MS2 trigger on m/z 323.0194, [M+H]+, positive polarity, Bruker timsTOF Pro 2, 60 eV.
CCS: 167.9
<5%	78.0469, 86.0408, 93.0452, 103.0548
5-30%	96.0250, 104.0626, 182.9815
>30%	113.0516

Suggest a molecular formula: C14H12BrFN2O
Top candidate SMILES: Cc1cc(Br)ccc1CC(=O)Nc1ccncc1F
